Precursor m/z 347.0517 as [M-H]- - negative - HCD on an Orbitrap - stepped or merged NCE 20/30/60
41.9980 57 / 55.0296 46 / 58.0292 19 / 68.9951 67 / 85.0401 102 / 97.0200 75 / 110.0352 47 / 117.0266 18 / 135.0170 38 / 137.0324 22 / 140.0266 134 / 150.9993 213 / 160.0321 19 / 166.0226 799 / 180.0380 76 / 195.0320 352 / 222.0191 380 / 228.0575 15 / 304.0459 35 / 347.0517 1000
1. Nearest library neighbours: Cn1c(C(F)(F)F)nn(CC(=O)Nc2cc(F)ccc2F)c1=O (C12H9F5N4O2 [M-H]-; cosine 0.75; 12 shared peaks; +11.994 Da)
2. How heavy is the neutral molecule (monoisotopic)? 348.0601
3. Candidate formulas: C9H10F6N6S (-0.6 ppm), C9H13FN8O2S2 (+0.8 ppm), C10H12F4N2O7 (+2.6 ppm), C13H12ClF3N4O2 (-3.2 ppm), C12H18ClN4O2PS (+3.8 ppm); 62 CHNOPSFCl formulas within 5 ppm
4. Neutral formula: C13H12ClF3N4O2
5. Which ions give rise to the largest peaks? 140.0266 C5H3FN3O-; 110.0352 C4H4N3O-; 68.9951 CF3-; 41.9980 CNO-
6. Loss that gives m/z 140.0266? C8H8ClF2NO
7. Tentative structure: Cc1ccc(NC(=O)Cn2nc(C(F)(F)F)n(C)c2=O)cc1Cl
